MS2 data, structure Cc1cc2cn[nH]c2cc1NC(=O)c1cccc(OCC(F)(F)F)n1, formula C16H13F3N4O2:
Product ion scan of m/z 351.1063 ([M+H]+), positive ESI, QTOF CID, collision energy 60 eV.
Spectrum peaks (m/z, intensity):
STRONG | 93.0217, 174.0668
MEDIUM | 119.0610, 132.0691, 146.0719, 147.0561, 159.0429, 176.0324 [C7H5F3NO+]
Ion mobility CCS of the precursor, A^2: 181.0
